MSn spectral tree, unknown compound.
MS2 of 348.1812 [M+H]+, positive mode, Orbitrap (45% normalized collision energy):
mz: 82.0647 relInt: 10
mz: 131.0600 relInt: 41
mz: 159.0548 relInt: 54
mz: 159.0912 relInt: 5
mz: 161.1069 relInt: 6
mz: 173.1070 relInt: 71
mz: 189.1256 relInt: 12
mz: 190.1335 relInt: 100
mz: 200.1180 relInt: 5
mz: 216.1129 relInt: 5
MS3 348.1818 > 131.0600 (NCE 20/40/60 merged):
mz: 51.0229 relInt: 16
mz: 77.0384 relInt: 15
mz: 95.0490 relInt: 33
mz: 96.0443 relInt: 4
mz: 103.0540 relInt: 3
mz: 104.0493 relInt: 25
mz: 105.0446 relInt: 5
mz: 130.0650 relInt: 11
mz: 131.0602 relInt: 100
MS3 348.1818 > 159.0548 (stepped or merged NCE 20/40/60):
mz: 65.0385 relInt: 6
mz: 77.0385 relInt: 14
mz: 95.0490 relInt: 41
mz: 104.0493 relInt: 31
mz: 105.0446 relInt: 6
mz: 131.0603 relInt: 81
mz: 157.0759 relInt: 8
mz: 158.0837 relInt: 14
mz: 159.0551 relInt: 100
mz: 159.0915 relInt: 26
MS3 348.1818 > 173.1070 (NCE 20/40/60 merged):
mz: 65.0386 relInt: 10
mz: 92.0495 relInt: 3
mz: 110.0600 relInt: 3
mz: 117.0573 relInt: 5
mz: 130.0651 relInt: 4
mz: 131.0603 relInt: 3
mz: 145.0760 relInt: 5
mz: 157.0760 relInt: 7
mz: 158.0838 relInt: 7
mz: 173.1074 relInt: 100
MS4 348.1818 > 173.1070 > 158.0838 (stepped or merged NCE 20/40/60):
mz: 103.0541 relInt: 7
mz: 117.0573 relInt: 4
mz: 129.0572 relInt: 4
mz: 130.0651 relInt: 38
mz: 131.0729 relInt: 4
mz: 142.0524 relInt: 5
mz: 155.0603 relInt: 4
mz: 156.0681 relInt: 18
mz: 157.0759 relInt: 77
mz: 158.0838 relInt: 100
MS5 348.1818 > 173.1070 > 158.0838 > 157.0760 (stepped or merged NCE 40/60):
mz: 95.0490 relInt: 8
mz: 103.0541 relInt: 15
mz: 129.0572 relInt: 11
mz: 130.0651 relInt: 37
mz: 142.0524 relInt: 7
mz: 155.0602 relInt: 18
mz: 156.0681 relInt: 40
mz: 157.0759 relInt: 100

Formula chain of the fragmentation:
C20H22N5O+ -(C12H15N3O)-> C8H7N2+
C20H22N5O+ -(C11H15N3)-> C9H7N2O+
C20H22N5O+ -(C9H9N3O)-> C11H13N2+ -(CH3)-> C10H10N2+ -(H)-> C10H9N2+
{"formula": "C20H21N5O", "smiles": "O=C(Cc1[nH]nc2ccccc12)N1Cc2ncccc2N2CCCC2C1"}
